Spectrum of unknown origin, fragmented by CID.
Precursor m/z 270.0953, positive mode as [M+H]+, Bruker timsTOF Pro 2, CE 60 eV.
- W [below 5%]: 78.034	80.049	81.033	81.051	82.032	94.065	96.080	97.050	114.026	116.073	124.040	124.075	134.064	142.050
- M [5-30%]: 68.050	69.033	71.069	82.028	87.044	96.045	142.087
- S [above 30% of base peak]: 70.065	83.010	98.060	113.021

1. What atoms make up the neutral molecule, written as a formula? C10H14F3NO4
2. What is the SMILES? O=C(O)C1CCN(C(=O)CCOCC(F)(F)F)C1
